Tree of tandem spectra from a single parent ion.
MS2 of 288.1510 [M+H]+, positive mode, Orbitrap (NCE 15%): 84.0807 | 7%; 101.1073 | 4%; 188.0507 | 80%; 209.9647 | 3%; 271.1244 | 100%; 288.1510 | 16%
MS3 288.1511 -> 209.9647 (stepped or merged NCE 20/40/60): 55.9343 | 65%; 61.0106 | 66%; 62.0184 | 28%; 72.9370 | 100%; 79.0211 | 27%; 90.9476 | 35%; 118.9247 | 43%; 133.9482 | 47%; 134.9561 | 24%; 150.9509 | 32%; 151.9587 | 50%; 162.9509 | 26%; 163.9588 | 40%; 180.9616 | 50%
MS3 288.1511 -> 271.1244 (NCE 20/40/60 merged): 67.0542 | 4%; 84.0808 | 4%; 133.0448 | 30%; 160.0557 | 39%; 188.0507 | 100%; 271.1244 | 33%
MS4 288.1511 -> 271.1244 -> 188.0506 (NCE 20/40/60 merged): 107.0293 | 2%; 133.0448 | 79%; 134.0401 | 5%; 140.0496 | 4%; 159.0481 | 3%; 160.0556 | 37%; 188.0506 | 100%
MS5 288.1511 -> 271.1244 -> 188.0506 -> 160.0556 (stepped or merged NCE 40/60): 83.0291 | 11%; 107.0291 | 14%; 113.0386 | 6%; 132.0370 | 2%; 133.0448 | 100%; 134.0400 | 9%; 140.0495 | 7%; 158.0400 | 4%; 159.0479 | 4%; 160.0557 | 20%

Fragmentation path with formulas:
C16H19FN3O+ -(H3N)-> C16H16FN2O+ -(C5H9N)-> C11H7FNO+ -(CO)-> C10H7FN+
formula: C16H18FN3O
smiles: NC(CNC(=O)c1c[nH]cc1-c1ccc(F)cc1)C1CC1
